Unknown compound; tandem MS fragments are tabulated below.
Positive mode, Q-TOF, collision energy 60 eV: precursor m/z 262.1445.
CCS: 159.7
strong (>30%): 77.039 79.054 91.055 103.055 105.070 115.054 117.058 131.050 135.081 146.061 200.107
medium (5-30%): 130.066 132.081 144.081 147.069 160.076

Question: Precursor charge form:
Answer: [M+H]+
Question: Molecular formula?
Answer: C15H19NO3
Question: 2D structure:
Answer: COc1cccc2c1CCN(C(C(=O)O)C1CC1)C2
